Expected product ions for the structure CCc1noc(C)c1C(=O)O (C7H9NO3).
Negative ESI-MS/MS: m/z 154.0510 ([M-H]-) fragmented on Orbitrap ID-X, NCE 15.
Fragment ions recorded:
154.0507 23
110.0609 100
92.0503 11
82.0295 28
55.0186 2
